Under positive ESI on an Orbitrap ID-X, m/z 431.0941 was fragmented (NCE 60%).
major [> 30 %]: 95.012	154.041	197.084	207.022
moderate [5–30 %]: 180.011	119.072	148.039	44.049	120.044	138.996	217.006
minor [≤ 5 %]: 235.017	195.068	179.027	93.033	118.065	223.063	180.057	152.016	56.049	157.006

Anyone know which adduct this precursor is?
[M+H]+
Formula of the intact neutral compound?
C20H19ClN4O3S
Inferred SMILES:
C1CN(c2cccc(Cl)c2)CCN1C(=O)Cc1csc(NC(=O)c2ccco2)n1
